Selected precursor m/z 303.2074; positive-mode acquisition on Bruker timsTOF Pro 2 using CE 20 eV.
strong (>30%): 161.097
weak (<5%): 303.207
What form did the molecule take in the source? [M+H]+. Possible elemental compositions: C18H26N2O2 (+2.3 ppm), C13H26F4N2O (+6.6 ppm), C11H23FN8O (+7.4 ppm); 11 CHNOPSFCl formulas within 10 ppm. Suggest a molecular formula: C18H26N2O2. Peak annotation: 161.097 C11H13O+. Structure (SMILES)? CC(=O)NC1CCCN(Cc2ccc3c(c2)CC(C)(C)O3)C1.
